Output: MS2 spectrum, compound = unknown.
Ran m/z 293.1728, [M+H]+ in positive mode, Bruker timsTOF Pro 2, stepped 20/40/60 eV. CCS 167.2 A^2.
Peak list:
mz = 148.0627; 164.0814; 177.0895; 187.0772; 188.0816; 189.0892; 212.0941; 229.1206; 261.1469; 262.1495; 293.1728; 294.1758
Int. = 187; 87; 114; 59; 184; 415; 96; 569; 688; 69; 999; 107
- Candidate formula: C13H20N6O2
- Total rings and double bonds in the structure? 7
- Substance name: 6-[(2S,4S)-4-methoxy-2-(methoxymethyl)pyrrolidin-1-yl]-1-methyl-1H-pyrazolo[3,4-d]pyrimidin-4-amine
- Structure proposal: COCC1CC(OC)CN1c1nc(N)c2cnn(C)c2n1
